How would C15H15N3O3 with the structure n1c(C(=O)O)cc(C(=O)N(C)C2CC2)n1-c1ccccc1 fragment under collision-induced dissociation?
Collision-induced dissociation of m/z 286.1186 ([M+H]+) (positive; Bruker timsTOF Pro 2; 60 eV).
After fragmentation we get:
77.039:100[C6H5+] 89.039:32 102.034:21 114.034:19 115.042:26 116.050:54 142.053:45[C9H6N2+]
CCS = 164.8
